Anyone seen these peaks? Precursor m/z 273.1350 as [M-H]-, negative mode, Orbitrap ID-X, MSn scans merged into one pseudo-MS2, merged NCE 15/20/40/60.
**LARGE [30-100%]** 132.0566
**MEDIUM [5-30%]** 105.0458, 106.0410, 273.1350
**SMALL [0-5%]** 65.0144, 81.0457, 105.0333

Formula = C14H18N4O2
Fragments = 132.0566 C7H6N3-
Smiles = CC1(NC(=O)Nc2ccn3ccnc3c2)CCCOC1
